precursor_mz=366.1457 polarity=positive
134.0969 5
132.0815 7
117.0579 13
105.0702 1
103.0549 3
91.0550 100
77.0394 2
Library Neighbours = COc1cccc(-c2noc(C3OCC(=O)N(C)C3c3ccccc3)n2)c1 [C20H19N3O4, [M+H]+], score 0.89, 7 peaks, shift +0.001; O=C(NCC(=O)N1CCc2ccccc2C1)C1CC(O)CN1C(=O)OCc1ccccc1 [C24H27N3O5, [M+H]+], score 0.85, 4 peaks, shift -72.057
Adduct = [M+H]+
Candidate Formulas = C8H22F3N9S2 (-2.0 ppm), C20H19N3O4 (+2.4 ppm), C18H24FN3S2 (-3.1 ppm), C18H16FN7O (-4.4 ppm), C14H24ClN3O6 (+8.4 ppm); 84 CHNOPSFCl formulas within 10 ppm
Formula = C20H19N3O4
Diagnostic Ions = 91.0550 = benzyl/tropylium
Smiles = COc1ccccc1-c1noc(C2OCC(=O)N(C)C2c2ccccc2)n1
Instrument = Bruker timsTOF Pro 2
Collision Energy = 60 eV
Ccs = 185.3
